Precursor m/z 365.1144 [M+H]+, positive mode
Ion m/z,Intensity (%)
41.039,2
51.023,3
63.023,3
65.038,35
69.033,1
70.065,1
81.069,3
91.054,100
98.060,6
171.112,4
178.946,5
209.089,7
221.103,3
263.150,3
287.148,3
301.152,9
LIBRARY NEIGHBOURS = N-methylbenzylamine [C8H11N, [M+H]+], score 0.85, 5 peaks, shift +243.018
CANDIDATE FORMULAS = C15H19F3N2O3S (+0.8 ppm), C17H23ClF2O2S (-1.1 ppm), C15H17ClF4N4 (-1.8 ppm), C18H13FN6O2 (-3.5 ppm); 65 CHNOPSFCl formulas within 5 ppm
FORMULA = C15H19F3N2O3S
FRAGMENTS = 98.060 C5H8NO+; 91.054 C7H7+
SMILES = O=C(CCC(F)(F)F)N1CCN(S(=O)(=O)Cc2ccccc2)CC1
INSTRUMENT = Orbitrap ID-X, MSn scans merged into one pseudo-MS2
COLLISION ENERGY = NCE 20/30/40/60 merged
